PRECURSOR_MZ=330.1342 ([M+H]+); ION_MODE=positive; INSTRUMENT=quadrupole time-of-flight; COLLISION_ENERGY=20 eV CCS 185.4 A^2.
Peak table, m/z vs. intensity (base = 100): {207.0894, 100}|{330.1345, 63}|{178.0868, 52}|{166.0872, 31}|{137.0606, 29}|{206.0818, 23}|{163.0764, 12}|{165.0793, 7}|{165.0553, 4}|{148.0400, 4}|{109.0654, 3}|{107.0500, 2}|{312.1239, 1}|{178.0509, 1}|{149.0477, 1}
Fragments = 207.0894 C11H13NO3+, 206.0818 C11H12NO3+, 178.0868 C10H12NO2+, 166.0872 C9H12NO2+, 137.0606 C8H9O2+
Formula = C18H19NO5
Groups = amide, methoxy, benzene ring
Smiles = COc1ccc(OCC(=O)Nc2ccc3c(c2)OCCCO3)cc1
